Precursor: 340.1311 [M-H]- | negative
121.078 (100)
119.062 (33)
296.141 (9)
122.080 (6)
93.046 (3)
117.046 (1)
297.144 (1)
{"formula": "C18H19N3O4", "neutral_losses": "CO2 (carbon dioxide) to 296.141", "smiles": "O=C(NC(C(=O)O)c1ccc2c(c1)CCO2)c1n[nH]c2c1CCCC2", "instrument": "Bruker timsTOF Pro 2", "collision_energy": "40 eV", "ccs": "191.5"}
